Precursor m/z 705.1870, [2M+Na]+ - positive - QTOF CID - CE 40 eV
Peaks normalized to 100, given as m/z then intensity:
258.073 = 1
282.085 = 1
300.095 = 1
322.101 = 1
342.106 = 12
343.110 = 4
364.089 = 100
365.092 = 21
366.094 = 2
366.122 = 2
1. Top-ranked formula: C15H14F3N3O3
2. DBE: 9
3. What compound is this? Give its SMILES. Cc1nc(C(=O)N2CC(O)CC2c2ccccc2C(F)(F)F)no1
